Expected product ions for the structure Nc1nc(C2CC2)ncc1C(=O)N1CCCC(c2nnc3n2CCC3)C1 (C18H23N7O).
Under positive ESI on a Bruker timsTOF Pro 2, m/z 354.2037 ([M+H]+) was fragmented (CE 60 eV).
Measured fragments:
small [up to 5%]: [122.072 [C6H8N3+] / 123.080 / 162.103 [C9H12N3+]]
medium [5 to 30%]: [83.062 / 95.025 / 107.061 [C6H7N2+] / 117.045 [C7H5N2+] / 124.088 [C6H10N3+] / 133.065 / 148.088 [C8H10N3+] / 162.067 [C8H8N3O+] / 176.119 [C10H14N3+] / 193.145 [C10H17N4+]]
large [over 30%]: [134.072 [C7H8N3+] / 136.088 [C7H10N3+] / 164.119 [C9H14N3+]]
CCS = 188.9
